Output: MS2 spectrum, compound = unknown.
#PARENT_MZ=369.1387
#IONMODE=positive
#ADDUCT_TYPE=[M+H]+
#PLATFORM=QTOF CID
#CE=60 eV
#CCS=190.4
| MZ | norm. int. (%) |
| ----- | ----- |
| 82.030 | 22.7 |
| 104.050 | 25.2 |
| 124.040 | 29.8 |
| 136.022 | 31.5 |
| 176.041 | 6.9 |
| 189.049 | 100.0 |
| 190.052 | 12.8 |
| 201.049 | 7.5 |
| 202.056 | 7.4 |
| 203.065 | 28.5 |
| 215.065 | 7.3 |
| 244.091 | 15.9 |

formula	C19H20N4O2S
smiles	N1(C(=O)c2c(C)noc2C)CCC(c2nc(-c3ccncc3)cs2)CC1
